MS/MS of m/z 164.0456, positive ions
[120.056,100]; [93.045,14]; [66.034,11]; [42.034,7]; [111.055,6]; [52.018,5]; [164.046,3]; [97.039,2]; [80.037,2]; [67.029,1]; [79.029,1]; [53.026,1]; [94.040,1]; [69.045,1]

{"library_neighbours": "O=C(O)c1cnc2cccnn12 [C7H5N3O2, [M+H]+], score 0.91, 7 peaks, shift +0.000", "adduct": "[M+H]+", "formula": "C7H5N3O2", "groups": "carboxylic acid; imidazole", "smiles": "C(=O)(O)c1nccn2ccnc12", "instrument": "Orbitrap ID-X, MSn scans merged into one pseudo-MS2", "collision_energy": "merged NCE 15/20/40/60"}
